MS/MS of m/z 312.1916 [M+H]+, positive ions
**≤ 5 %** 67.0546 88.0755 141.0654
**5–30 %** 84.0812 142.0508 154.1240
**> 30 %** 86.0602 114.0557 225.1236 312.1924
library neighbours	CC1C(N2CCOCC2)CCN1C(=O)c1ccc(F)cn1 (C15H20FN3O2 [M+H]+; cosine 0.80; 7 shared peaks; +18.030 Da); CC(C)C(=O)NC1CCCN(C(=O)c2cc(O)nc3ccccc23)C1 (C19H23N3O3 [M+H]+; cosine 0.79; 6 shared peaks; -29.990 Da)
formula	C15H25N3O4
fragments	225.1236 C11H17N2O3+, 154.1240 C9H16NO+, 142.0508 C6H8NO3+, 114.0557 C5H8NO2+, 86.0602 C4H8NO+
neutral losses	C4H9NO (morpholine) to 225.1236
groups	amide, lactam, alcohol, tertiary amine, morpholine, pyrrolidine
smiles	O=C(CN1CCOCC1=O)NC1CCCC1N1CCC(O)C1
name	N-[(1R,2S)-2-(3-hydroxypyrrolidin-1-yl)cyclopentyl]-2-(3-oxomorpholin-4-yl)acetamide
instrument	Bruker timsTOF Pro 2
collision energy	20/40/60 eV combined
ccs	168.9
